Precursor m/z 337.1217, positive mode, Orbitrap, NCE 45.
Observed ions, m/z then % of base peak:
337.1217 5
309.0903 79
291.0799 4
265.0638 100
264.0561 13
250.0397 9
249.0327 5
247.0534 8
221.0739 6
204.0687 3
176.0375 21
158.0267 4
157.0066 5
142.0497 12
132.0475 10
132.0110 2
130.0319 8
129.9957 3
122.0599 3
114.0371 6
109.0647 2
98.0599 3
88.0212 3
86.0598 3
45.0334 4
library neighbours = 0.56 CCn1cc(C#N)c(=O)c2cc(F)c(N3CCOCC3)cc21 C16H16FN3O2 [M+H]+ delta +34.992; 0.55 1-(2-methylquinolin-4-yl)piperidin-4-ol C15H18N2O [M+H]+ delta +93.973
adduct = [M+H]+
candidate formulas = C16H20N2O4S (+0.1 ppm), C9H15ClF2N10 (+1.9 ppm), C12H23ClF2O6 (-2.1 ppm), C9H14F6N6O (+3.3 ppm), C9H17FN8O3S (+4.7 ppm); 42 CHNOPSFCl formulas within 5 ppm
formula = C16H20N2O4S
smiles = CCOC(=O)c1sc(=Nc2ccc(OC)cc2)n(CCO)c1C
